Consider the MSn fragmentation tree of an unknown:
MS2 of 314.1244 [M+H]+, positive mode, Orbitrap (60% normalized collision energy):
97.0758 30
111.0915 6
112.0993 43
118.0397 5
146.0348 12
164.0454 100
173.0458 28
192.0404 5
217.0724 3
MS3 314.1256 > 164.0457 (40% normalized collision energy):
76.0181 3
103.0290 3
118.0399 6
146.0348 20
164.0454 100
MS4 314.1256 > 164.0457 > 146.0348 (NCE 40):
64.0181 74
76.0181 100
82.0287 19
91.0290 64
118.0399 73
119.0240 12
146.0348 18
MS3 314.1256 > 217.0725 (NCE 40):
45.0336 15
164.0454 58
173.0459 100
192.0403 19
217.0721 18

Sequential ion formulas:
C15H16N5O3+ -(C5H7NO)-> C10H9N4O2+
- Formula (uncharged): C15H15N5O3
- Any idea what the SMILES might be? O=C(c1cc2c(=O)nc[nH]c2cn1)N1CCN(C2CC2)C(=O)C1
